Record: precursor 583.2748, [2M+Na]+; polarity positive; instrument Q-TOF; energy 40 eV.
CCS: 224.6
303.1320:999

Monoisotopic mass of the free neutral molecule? 280.1423. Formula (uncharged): C14H20N2O4.
